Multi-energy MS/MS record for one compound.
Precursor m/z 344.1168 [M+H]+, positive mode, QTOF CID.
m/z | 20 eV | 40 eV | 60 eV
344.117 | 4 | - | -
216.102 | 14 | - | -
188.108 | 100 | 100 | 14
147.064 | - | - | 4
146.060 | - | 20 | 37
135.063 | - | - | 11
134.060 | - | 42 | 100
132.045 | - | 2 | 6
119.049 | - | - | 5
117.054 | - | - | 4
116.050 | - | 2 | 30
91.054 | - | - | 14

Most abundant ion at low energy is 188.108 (C12H14NO+); at high energy it is 134.060 (C8H8NO+).
Q: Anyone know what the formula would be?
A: C18H18ClN3O2
Q: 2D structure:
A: CC(C)C(C(=O)Nc1cncc(Cl)c1)N1Cc2ccccc2C1=O
Q: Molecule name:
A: (2R)-N-(5-chloropyridin-3-yl)-3-methyl-2-(1-oxo-2,3-dihydro-1H-isoindol-2-yl)butanamide
